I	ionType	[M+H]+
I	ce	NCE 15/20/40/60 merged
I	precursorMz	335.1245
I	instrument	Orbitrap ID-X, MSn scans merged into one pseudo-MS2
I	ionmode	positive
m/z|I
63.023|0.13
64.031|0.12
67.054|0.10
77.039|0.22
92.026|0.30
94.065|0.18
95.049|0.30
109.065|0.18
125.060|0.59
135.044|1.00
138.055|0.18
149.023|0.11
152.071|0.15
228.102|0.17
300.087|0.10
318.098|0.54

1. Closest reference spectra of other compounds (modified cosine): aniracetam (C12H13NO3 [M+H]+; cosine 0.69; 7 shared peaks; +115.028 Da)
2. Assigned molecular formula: C16H18N2O6
3. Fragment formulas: 318.098 C16H16NO6+, 138.055 C7H8NO2+, 135.044 C8H7O2+, 125.060 C7H9O2+, 95.049 C6H7O+, 94.065 C6H8N+, 92.026 C6H4O+, 77.039 C6H5+
4. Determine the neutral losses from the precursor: H3N (ammonia) to 318.098
5. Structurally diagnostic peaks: 135.044 = methylenedioxybenzyl or methoxybenzoyl, 77.039 = phenyl
6. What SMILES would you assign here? COc1cccc(C(=O)NC2CC(N)(C(=O)O)C3C(C(=O)O)C23)c1
